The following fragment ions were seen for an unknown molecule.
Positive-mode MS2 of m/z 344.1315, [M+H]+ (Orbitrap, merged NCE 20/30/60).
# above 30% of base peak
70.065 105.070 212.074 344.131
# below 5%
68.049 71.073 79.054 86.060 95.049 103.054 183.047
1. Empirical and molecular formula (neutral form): C19H21NO3S
2. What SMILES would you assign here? c1(S(=O)(=O)C2CCN(C(=O)Cc3cccc(C)c3)C2)ccccc1
